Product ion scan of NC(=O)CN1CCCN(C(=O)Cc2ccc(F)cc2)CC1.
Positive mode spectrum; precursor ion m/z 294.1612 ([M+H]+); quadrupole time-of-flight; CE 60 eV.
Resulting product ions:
70.0651:7 82.0655:3 83.0295:13 84.0811:4 109.0453:100 113.1074:8 115.0548:3 135.0605:6
Collision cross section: 164.4
